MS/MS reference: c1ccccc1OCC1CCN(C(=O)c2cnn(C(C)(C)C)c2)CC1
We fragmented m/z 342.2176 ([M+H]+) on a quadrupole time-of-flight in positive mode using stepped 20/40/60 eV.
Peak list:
95.0251/100
342.2190/99
151.0875/56
192.1392/38
98.0976/21
286.1564/13
Ion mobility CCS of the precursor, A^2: 193.4
